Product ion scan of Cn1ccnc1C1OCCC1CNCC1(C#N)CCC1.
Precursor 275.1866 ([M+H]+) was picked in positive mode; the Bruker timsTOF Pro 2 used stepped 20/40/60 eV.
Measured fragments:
mz_values = [153.1029, 275.1871, 123.0920, 122.0840, 107.0606, 135.0921, 94.0653, 165.1022, 121.0763, 120.0684, 95.0631, 67.0546, 133.0763, 83.0607]
intensity_values = [100, 41, 28, 15, 15, 14, 10, 9, 8, 4, 3, 3, 3, 3]
Collision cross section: 163.1
